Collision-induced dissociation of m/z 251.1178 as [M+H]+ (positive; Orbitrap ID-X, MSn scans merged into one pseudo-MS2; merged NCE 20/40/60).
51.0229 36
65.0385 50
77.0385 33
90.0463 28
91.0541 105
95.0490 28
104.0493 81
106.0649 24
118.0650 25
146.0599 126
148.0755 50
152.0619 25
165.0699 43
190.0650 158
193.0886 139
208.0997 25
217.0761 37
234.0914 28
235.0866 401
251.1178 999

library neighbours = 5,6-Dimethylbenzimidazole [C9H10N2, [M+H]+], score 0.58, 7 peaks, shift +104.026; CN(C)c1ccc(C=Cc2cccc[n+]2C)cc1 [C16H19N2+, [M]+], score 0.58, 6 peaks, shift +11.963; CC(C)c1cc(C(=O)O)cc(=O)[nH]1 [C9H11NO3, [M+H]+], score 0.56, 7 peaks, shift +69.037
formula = C16H14N2O
diagnostic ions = 91.0541 = benzyl/tropylium, 77.0385 = phenyl
rdbe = 11
class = Organoheterocyclic compounds / Diazanaphthalenes
smiles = Cn1c(Cc2ccccc2)nc(=O)c2ccccc21
name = Arborine
